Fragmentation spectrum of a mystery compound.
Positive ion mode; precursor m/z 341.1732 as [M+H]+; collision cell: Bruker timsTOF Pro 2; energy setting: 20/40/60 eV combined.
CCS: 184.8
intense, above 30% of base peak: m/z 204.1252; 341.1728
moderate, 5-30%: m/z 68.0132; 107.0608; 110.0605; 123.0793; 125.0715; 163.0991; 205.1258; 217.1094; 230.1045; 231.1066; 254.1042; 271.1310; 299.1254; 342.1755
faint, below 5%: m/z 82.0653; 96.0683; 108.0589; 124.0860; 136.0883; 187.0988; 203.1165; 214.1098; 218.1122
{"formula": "C17H20N6O2", "smiles": "n1(-c2nc(C)cc(C)n2)nc(C)cc1NC(=O)c1cc(C(C)C)no1"}
